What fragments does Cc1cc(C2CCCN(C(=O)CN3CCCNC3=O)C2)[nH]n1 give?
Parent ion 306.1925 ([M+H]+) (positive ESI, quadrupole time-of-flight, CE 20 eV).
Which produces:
(306.1929, 2) (166.1346, 100) (141.0663, 19) (113.0715, 8)
